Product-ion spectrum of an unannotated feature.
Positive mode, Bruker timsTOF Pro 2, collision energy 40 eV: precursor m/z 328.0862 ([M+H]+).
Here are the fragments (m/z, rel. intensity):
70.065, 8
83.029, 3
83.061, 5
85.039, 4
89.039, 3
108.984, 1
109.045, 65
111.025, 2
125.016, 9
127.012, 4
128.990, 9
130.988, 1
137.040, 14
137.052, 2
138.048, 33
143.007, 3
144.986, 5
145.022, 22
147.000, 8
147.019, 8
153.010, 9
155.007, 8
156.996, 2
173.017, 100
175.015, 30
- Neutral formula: C14H15ClFN3O3
- Assigned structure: c1(OC(C)C(=O)NC(C)c2nc(C)no2)ccc(F)cc1Cl
